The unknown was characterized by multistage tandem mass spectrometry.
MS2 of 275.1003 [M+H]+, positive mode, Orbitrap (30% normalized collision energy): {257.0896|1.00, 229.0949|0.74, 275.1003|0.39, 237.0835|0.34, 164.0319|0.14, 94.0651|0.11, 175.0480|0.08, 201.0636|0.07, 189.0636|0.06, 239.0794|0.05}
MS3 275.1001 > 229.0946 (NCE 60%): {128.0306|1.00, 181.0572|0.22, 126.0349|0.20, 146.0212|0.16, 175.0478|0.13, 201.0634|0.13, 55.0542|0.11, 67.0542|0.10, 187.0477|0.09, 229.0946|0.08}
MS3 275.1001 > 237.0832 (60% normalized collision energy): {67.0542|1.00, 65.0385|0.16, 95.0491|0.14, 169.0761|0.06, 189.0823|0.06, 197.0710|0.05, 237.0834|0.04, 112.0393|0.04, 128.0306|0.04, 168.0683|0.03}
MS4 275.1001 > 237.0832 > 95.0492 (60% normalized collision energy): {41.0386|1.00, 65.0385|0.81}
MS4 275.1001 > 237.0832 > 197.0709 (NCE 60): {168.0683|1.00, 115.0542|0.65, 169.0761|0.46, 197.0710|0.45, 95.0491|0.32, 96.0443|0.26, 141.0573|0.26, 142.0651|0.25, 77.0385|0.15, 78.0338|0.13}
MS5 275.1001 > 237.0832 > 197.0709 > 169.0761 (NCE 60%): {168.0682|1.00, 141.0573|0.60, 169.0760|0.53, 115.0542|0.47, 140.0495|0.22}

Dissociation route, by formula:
C12H14F3N2O2+ -(CH2O2)-> C11H12F3N2+
C12H14F3N2O2+ -(FH3O)-> C12H11F2N2O+ -(C6H4F2N2)-> C6H7O+
C12H14F3N2O2+ -(FH3O)-> C12H11F2N2O+ -(F2H2)-> C12H9N2O+ -(CO)-> C11H9N2+
{"formula": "C12H13F3N2O2", "smiles": "O=C(O)C1CCCN(c2ncccc2C(F)(F)F)C1"}
